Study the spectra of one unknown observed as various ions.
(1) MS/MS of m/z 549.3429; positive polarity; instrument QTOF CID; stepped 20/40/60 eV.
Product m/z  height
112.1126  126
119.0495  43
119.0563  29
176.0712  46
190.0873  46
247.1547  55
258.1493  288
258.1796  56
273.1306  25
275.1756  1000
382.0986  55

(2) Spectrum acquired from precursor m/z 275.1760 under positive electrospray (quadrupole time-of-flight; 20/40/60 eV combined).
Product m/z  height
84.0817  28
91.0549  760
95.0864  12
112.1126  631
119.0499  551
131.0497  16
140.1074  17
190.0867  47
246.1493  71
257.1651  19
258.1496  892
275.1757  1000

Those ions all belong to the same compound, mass 274.1678 from 549.3429 as [2M+H]+, 274.1687 from 275.1760 as [M+H]+.
Formula: C16H22N2O2
Fragments: from the [M+H]+ precursor, 258.1496 C16H20NO2+; 246.1493 C15H20NO2+; 119.0499 C8H7O+; 112.1126 C7H14N+; 91.0549 C7H7+
Smiles: NC(C)C1CCCN(C(=O)C2COc3ccccc32)C1
